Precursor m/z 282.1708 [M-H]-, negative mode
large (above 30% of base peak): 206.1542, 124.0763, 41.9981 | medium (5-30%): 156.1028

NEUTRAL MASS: 283.1784
FORMULA: C15H25NO4
GROUPS: carboxylic acid; amide; methoxy
SMILES: COC1(C(=O)NC2CCC(C(=O)O)CC2)CCCCC1
INSTRUMENT: Orbitrap ID-X
COLLISION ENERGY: 60% (normalized)
